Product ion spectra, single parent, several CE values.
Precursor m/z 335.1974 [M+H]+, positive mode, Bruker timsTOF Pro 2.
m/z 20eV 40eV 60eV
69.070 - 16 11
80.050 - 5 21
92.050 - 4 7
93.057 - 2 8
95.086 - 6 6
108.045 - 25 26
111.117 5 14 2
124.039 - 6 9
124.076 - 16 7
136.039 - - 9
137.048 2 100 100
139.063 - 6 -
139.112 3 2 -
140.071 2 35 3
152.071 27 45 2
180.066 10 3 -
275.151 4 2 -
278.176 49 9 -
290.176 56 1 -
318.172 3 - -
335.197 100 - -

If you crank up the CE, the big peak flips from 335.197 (C18H27N2O4+) to 137.048 (C7H7NO2+).
FORMULA: C18H26N2O4
SMILES: COc1ccc(NC(=O)CC2CCCC(C)C2)cc1OCC(N)=O
